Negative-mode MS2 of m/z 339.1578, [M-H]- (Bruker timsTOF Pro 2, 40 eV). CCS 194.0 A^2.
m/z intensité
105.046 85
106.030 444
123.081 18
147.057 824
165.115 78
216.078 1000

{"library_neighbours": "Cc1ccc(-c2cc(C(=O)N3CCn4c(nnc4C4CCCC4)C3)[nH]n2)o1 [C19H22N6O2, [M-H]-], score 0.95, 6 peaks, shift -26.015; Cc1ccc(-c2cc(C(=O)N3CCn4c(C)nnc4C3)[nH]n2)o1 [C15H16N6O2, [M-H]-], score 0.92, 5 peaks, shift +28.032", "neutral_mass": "340.1648", "formula": "C17H20N6O2", "groups": "amide; furan; pyrazole", "smiles": "Cc1ccc(-c2cc(C(=O)N3CCn4c(nnc4C(C)C)C3)[nH]n2)o1"}
